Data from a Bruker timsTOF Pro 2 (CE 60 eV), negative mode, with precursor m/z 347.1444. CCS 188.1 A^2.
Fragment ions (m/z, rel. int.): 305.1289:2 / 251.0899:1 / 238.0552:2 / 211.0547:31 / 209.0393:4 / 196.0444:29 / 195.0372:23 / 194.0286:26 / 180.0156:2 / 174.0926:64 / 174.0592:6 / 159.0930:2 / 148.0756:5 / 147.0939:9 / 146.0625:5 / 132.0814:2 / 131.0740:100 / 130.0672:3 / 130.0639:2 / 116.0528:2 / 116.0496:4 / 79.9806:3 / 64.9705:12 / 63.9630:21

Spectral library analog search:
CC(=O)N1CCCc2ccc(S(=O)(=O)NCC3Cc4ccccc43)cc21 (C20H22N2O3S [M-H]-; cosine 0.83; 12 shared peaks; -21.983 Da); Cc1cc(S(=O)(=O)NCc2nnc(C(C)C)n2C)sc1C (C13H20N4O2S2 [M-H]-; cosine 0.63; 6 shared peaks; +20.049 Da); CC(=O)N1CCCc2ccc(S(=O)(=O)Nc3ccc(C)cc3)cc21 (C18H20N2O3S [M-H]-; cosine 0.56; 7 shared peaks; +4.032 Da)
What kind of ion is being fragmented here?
[M-H]-
Which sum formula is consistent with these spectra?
C18H24N2O3S
Identify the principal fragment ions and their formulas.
211.0547 C9H11N2O2S-, 196.0444 C9H10NO2S-, 194.0286 C9H8NO2S-, 174.0926 C11H12NO-, 131.0740 C9H9N-
Loss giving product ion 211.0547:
C9H12O
Structural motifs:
amide, sulfonamide, benzene ring
Predicted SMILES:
CC(=O)N1CCCc2ccc(S(=O)(=O)NCC3CC=CCC3)cc21
